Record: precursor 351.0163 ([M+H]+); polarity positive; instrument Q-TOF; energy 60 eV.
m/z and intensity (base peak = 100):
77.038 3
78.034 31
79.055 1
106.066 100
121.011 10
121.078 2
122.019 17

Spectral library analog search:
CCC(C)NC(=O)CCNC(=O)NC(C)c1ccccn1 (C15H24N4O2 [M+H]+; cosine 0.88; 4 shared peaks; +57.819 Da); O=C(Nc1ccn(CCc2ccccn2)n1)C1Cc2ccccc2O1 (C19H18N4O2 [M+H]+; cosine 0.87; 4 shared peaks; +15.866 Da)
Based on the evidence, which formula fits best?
C15H15BrN2OS
Marker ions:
77.038 = phenyl
Identify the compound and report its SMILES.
CC(NC(=O)CSc1ccc(Br)cc1)c1ccccn1
